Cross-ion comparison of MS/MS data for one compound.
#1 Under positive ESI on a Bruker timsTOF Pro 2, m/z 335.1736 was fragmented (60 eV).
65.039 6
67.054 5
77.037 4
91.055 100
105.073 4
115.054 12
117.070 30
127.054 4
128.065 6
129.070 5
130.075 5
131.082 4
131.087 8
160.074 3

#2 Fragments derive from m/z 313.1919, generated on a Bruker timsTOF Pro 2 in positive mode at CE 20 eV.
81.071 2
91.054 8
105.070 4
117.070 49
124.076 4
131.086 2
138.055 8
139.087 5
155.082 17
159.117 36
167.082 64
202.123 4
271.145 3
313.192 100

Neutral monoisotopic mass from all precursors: 312.1844 from 335.1736 as [M+Na]+, 312.1846 from 313.1919 as [M+H]+.
Molecular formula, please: C19H24N2O2. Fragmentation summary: from the [M+Na]+ precursor, 131.087 C10H11+, 117.070 C9H9+, 115.054 C9H7+, 91.055 C7H7+, 65.039 C5H5+. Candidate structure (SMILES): CC(C)c1cc(C(=O)N2CCC(c3ccccc3)CC2C)no1.
